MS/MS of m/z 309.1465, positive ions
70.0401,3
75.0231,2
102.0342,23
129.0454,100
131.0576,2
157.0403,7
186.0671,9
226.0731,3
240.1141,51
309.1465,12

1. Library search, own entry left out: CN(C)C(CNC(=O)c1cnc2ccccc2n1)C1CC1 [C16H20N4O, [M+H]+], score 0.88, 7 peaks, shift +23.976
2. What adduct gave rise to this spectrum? [M+H]+
3. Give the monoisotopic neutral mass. 308.1386
4. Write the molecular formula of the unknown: C16H16N6O
5. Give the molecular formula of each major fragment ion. 240.1141 C14H14N3O+, 186.0671 C10H8N3O+, 129.0454 C8H5N2+
6. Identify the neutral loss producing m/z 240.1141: C2H3N3
7. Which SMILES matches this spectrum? O=C(c1cnc2ccccc2n1)N1CCC(n2cncn2)CC1
8. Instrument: Bruker timsTOF Pro 2
9. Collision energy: 20/40/60 eV combined
10. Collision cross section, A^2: 170.6
